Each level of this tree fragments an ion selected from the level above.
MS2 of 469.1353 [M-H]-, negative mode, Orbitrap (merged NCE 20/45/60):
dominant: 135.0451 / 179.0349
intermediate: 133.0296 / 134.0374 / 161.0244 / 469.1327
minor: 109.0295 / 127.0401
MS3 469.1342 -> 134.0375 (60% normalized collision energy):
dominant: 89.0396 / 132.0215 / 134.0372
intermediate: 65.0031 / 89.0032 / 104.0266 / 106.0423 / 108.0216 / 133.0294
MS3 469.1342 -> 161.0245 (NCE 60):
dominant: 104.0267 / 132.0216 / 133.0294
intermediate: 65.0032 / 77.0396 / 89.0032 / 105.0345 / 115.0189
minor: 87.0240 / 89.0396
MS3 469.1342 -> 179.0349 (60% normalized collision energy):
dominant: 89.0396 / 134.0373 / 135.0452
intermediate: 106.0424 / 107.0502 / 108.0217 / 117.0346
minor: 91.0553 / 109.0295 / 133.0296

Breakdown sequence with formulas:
C21H25O12- -(C13H19O10)-> C8H6O2-
C21H25O12- -(C12H20O9)-> C9H5O3-
C21H25O12- -(C12H18O8)-> C9H7O4-
Formula: C21H26O12
Smiles: O=C(C=Cc1ccc(O)c(O)c1)OC1C(O)C=CC(OC2OC(CO)C(O)C(O)C2O)C1O
